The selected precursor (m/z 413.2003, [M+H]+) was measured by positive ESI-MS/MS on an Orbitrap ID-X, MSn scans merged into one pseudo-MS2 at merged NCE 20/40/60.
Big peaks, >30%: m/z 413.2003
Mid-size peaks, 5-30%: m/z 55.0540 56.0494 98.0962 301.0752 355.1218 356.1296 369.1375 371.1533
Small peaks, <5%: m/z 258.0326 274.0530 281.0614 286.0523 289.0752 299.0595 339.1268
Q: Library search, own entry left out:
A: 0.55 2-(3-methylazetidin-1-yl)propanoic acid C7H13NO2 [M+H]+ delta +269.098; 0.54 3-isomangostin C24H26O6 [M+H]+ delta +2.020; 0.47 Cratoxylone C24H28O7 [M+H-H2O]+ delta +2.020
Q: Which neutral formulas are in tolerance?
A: C22H28N4O2S (-0.7 ppm), C15H28N10S2 (-2.3 ppm), C17H31F3N4S2 (-2.9 ppm); 52 CHNOPSFCl formulas within 5 ppm
Q: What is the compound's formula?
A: C22H28N4O2S
Q: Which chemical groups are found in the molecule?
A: methoxy; nitrile; thioether; benzene ring; piperidine; pyrimidine
Q: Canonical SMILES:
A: CCCOc1ccc(-c2nc(SC)nc(N3CCC(C)CC3)c2C#N)cc1OC
